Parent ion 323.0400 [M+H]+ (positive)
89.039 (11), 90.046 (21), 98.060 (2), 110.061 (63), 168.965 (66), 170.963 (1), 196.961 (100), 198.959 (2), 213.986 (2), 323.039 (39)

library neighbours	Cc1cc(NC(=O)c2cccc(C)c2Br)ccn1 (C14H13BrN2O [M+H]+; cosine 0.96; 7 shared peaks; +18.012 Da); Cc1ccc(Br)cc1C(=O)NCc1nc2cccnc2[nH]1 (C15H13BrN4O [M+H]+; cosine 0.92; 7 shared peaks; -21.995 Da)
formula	C14H15BrN2O2
precursor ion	C14H16BrN2O2+
fragments	196.961 C8H6BrO+; 168.965 C7H6Br+; 110.061 C6H8NO+
groups	amide, benzene ring, aryl bromide
smiles	Cc1cc(Br)cc(C(=O)NCc2nc(C)c(C)o2)c1
instrument	Bruker timsTOF Pro 2
collision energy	20/40/60 eV combined
ccs	171.6
